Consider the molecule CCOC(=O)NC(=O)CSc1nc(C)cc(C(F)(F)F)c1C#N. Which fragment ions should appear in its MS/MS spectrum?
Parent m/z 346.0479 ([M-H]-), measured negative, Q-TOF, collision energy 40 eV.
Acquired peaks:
Tall, > 30 %: 105.0013, 200.0440, 217.0054 [C8H4F3N2S-], 226.0234, 240.0394 | Medium, 5–30 %: 158.0212, 185.0325 [C8H4F3N2-], 201.0277, 213.9813, 229.0061, 257.0013 [C10H4F3N2OS-] | Short, ≤ 5 %: 159.0175, 172.0311, 183.0161 [C8H2F3N2-], 196.0245, 208.9979 [C9H3F2N2S-], 212.0420, 220.0307
